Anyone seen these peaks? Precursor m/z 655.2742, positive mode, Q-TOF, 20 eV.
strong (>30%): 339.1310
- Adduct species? [2M+Na]+
- Based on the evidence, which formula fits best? C17H20N2O4
